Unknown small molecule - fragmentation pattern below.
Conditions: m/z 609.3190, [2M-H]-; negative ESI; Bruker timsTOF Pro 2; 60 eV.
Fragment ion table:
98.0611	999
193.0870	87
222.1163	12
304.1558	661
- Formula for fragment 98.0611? C5H8NO-
- Elemental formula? C17H23NO4
- how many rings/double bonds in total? 7
- SMILES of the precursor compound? CCOc1ccc(CC(CNC(=O)C2CC2C)C(=O)O)cc1
